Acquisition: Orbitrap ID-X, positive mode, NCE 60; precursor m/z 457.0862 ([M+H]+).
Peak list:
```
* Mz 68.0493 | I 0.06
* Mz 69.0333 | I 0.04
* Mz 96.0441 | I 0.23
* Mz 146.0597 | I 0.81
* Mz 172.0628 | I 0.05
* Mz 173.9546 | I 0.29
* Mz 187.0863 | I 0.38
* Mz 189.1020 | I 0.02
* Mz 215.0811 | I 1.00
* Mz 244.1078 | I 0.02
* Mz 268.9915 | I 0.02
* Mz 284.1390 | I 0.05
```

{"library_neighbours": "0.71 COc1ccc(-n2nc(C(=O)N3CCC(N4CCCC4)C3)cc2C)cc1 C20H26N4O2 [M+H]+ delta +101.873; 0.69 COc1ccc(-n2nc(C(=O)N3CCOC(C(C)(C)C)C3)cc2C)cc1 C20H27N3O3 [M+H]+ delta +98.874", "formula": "C21H21BrN4O3", "fragments": "215.0811 C12H11N2O2+; 187.0863 C11H11N2O+; 146.0597 C9H8NO+", "smiles": "COc1cccc(-c2cc(C(=O)N3CCC(Oc4ncccc4Br)C3)n(C)n2)c1"}
